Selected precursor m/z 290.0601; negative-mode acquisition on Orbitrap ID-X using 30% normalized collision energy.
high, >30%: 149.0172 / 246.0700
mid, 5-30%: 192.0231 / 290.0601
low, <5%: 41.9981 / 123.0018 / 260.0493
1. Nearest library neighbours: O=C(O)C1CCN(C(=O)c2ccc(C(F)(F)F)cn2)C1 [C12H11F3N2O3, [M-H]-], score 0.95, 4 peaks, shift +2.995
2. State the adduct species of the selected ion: [M-H]-
3. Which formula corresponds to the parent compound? C13H13N3O3S
4. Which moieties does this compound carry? carboxylic acid, amide, pyridine, pyrrolidine
5. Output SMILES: O=C(c1cnc2snc(C)c2c1)N1CCC(C(=O)O)C1
